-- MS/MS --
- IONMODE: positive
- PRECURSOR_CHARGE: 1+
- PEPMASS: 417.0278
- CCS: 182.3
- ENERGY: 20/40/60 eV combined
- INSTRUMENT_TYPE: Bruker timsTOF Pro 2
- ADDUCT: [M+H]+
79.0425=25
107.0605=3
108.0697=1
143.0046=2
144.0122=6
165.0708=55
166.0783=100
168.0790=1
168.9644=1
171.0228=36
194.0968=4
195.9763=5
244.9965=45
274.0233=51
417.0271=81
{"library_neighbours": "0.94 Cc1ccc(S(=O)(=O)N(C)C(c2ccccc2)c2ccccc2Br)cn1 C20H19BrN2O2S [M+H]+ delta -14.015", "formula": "C19H17BrN2O2S", "smiles": "c1cccc(C(c2ccccc2Br)N(C)S(=O)(=O)c2cccnc2)c1"}
